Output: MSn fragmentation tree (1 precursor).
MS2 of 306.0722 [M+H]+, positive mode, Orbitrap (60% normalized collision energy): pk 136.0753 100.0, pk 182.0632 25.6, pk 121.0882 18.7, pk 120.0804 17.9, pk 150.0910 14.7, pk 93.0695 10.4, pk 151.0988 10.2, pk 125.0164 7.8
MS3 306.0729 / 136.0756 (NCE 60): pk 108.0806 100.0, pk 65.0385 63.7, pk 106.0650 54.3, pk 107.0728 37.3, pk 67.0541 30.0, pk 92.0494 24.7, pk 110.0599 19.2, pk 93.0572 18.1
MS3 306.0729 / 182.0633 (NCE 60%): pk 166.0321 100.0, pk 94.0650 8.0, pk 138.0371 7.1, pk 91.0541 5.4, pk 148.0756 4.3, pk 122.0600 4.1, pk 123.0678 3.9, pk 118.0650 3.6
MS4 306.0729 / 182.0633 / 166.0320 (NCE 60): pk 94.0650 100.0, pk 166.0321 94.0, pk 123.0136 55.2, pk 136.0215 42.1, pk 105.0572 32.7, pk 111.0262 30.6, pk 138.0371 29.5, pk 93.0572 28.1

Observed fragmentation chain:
C14H16N3OS2+, minus C6H6N2S2 gives C8H10NO+
C14H16N3OS2+, minus C5H4N2S gives C9H12NOS+, minus CH4 gives C8H8NOS+
formula: C14H15N3OS2
smiles: COc1c(C)cnc(CSc2nc3sccc3[nH]2)c1C
